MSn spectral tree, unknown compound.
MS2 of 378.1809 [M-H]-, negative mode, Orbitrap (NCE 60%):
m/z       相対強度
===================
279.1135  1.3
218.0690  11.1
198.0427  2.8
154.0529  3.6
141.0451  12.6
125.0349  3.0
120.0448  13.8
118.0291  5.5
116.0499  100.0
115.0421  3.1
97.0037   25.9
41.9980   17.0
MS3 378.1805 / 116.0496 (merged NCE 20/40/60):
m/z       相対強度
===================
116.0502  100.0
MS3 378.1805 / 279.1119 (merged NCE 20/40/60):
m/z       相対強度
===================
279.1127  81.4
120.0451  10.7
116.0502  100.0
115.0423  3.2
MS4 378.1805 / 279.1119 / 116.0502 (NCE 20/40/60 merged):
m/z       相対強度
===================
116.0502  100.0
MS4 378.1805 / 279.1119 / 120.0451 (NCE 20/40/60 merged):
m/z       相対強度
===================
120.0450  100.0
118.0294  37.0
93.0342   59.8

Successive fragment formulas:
C22H24N3O3-, minus C14H18N2O3 gives C8H6N-
1. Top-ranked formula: C22H25N3O3
2. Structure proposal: c1(C(=O)NC(C(=O)NCc2ccc(OC)cc2)C(C)C)cc2ccccc2[nH]1
3. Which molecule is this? EiM08-08769
